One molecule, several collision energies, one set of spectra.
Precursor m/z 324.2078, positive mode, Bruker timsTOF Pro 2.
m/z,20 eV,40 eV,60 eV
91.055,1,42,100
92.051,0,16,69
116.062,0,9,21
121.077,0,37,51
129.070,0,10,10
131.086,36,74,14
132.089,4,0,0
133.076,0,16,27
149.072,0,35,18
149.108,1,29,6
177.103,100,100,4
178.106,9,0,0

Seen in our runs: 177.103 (C10H13N2O+) tops the low-energy scan, 91.055 (C7H7+) tops the high-energy scan.
Question: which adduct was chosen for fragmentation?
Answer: [M+H]+
Question: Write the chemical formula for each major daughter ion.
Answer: 177.103 C10H13N2O+; 149.108 C9H13N2+; 149.072 C8H9N2O+; 133.076 C8H9N2+; 131.086 C10H11+; 129.070 C10H9+; 121.077 C7H9N2+; 116.062 C9H8+
Question: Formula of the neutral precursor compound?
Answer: C20H25N3O
Question: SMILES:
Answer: c1ccc(C(NCc2cccnc2N2CCOCC2)C2CC2)cc1
